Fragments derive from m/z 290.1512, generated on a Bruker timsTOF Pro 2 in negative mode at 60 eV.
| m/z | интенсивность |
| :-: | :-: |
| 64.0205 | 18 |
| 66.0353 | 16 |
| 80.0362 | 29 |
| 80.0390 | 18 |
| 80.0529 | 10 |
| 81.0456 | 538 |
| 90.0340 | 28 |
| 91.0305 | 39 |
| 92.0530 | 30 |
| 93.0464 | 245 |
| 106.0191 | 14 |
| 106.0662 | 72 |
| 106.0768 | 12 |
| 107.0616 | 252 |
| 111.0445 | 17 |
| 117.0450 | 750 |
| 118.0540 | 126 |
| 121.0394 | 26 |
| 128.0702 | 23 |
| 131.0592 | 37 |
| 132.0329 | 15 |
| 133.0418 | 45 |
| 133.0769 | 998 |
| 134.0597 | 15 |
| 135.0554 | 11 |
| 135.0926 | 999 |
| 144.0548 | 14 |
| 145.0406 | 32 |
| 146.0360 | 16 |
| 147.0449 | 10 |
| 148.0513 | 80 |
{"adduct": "[M-H]-", "formula": "C15H21N3O3", "groups": "carboxylic acid; amide; pyrazole", "name": "3-cyclopropyl-2-({5-methyl-4H,5H,6H,7H-pyrazolo[1,5-a]pyridin-3-yl}formamido)propanoic acid", "smiles": "CC1CCn2ncc(C(=O)NC(CC3CC3)C(=O)O)c2C1"}
